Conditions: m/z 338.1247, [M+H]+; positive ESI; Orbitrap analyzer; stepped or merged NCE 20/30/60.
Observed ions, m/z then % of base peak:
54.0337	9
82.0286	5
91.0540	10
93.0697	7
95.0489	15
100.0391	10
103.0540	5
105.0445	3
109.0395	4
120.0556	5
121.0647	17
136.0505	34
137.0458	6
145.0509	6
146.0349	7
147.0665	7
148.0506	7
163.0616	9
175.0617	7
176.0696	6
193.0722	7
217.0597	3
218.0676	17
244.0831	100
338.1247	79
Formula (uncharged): C17H15N5O3
Structure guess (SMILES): O=c1c2cnn(CCOc3ccccc3)c2ncn1Cc1ccon1
